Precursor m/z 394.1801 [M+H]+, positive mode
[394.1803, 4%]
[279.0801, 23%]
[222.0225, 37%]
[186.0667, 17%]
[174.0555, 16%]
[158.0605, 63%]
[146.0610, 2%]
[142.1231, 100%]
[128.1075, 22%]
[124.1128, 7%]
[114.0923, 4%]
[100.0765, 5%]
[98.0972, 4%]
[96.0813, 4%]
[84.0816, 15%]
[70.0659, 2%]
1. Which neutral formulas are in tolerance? C13H26F3N3O7 (+1.4 ppm), C19H27N3O4S (+1.5 ppm), C21H29Cl2N3 (-2.6 ppm), C24H24FNO3 (-3.0 ppm); 91 CHNOPSFCl formulas within 10 ppm
2. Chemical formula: C19H27N3O4S
3. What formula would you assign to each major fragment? 279.0801 C13H15N2O3S+; 222.0225 C10H8NO3S+; 158.0605 C10H8NO+; 142.1231 C8H16NO+; 128.1075 C7H14NO+
4. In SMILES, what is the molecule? Cc1nc(-c2ccc(S(=O)(=O)N(C)CCN3CC(C)OC(C)C3)cc2)co1
5. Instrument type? Bruker timsTOF Pro 2
6. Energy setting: 40 eV
7. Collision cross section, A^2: 198.2
